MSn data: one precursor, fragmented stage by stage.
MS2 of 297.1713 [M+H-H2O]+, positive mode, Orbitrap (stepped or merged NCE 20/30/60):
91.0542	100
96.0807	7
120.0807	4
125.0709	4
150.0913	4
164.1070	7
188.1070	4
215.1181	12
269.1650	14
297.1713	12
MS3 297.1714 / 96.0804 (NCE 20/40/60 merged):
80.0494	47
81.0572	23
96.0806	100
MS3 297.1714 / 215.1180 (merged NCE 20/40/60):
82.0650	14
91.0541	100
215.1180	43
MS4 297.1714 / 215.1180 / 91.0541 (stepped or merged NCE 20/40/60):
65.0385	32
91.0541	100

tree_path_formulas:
C17H21N4O+, minus C11H11N3O gives C6H10N+
What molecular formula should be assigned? C17H22N4O2. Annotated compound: 1-benzyl-4-{[4-(2-hydroxypropan-2-yl)-1H-1,2,3-triazol-1-yl]methyl}pyrrolidin-2-one. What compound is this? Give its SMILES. OC(C)(C)c1cn(CC2CC(=O)N(Cc3ccccc3)C2)nn1.
